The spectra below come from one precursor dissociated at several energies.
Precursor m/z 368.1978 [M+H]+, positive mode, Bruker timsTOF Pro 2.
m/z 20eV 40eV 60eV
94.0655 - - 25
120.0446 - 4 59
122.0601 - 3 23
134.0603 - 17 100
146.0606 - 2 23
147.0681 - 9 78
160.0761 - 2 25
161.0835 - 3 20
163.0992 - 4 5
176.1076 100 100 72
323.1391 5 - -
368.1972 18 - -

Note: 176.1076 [C11H14NO+] is the top peak at low CE, replaced by 134.0603 [C8H8NO+] once the energy is high.
Key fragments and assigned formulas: 176.1076 C11H14NO+, 161.0835 C10H11NO+, 160.0761 C10H10NO+, 147.0681 C9H9NO+, 146.0606 C9H8NO+, 134.0603 C8H8NO+, 122.0601 C7H8NO+, 120.0446 C7H6NO+
So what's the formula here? C21H25N3O3
Please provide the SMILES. CCC1CN(CC(=O)Nc2cccc(C(=O)N(C)C)c2)c2ccccc2O1
